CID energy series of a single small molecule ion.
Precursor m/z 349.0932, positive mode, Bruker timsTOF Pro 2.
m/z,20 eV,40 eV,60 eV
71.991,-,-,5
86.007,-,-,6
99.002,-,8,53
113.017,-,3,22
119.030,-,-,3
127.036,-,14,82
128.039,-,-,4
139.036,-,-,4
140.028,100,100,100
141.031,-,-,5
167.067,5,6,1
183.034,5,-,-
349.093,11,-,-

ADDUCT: [M+H]+
FRAGMENTS: 127.036 C7H5F2+; 113.017 C4H5N2S+
FORMULA: C16H14F2N4OS
SMILES: c1(C#N)c(C)nsc1NC(=O)NC1(c2c(F)cccc2F)CCC1
